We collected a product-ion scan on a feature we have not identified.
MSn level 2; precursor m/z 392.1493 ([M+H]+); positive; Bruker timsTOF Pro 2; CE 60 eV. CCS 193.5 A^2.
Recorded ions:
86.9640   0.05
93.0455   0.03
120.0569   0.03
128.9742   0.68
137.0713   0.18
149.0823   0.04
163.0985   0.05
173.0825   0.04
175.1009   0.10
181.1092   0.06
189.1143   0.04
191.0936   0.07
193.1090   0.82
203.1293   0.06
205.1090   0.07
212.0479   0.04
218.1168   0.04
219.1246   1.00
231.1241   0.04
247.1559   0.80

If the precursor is [M+H]+, then M = 392.1493 - 1.0073 = 391.1420 Da.
The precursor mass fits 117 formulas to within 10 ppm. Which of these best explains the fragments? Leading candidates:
C14H23FN5O5P -0.2 ppm, 100%
C16H27ClN3O4P -1.9 ppm, 100%
C18H22ClN5O3 +2.3 ppm, 100%
C17H22N5O4P +2.8 ppm, 100%
Same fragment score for C18H22ClN5O3 and C17H22N5O4P; reported formula C18H22ClN5O3 (error +2.3 ppm, RDBE 10).
Fragment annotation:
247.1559 C13H19N4O+, loss of C5H4ClNO2
219.1246 C11H15N4O+, loss of C7H8ClNO2
205.1090 C10H13N4O+, loss of C8H10ClNO2
193.1090 C9H13N4O+, loss of C9H10ClNO2
191.0936 C9H11N4O+, loss of C9H12ClNO2
181.1092 C8H13N4O+, loss of C10H10ClNO2
128.9742 C5H2ClO2+, loss of C13H21N5O
Matched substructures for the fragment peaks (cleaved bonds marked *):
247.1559 *C1CCCN(c2cc(N3CCOCC3)ncn2)C1
181.1092 *N(*)c1cc(N2CCOCC2)ncn1
128.9742 *C(=O)c1ccoc1Cl
Taken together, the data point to O=C(NC1CCCN(c2cc(N3CCOCC3)ncn2)C1)c1ccoc1Cl (C18H22ClN5O3).
